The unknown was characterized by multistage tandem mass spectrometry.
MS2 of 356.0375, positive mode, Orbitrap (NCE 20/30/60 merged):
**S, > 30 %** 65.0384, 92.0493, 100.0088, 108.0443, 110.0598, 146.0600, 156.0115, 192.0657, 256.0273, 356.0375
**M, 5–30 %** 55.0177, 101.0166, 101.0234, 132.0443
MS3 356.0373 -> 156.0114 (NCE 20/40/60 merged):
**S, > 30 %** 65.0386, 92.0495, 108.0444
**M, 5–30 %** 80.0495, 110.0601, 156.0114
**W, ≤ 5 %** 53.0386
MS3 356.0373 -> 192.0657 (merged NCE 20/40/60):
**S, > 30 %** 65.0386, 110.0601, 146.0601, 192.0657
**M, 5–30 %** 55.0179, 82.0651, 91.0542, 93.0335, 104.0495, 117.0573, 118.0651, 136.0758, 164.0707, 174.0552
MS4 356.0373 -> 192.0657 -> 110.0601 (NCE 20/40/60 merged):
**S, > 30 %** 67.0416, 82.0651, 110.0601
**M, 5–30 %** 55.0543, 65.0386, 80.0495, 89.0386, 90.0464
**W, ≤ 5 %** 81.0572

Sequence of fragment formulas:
C13H14N3O5S2+ -(C7H8N2O3S)-> C6H6NO2S+
C13H14N3O5S2+ -(C3H4N2O2S2)-> C10H10NO3+
Fragmented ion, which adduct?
[M+H]+
Give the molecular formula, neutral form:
C13H13N3O5S2
What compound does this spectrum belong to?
succinylsulfathiazole
Compound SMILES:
O=C(O)CCC(=O)Nc1ccc(S(=O)(=O)Nc2nccs2)cc1
